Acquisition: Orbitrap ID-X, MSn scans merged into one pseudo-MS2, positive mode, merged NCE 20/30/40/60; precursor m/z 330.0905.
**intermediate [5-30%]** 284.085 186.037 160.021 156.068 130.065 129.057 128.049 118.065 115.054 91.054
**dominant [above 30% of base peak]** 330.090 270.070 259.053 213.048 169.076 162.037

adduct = [M+H]+
formula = C16H15N3O3S
groups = ester, amide, methoxy, benzene ring, indole, thiazole
smiles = COC(=O)CNC(=O)c1csc(-c2cc3ccccc3n2C)n1
